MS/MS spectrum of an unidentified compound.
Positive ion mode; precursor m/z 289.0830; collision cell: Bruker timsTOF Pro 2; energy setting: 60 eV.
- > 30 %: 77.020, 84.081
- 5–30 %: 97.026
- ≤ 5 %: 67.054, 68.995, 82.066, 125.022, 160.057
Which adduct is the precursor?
[M+H]+
m/z 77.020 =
C3H3F2+
What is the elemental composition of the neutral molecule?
C9H15F3N2O3S
Putative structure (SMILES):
O=C(CCC(F)(F)F)N1CCCC(S(N)(=O)=O)C1
Substance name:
1-(4,4,4-trifluorobutanoyl)piperidine-3-sulfonamide
